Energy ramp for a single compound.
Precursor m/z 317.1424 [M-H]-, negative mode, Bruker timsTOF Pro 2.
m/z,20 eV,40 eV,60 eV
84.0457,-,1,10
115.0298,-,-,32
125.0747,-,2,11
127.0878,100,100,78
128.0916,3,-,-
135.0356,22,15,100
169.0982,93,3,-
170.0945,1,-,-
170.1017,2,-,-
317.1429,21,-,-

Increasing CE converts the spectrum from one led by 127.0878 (C6H11N2O-) to one led by 135.0356 (C7H4FN2-).
Formula	C16H19FN4O2
Smiles	CC(=O)N1CCN(C(=O)CCNc2ccc(C#N)cc2F)CC1
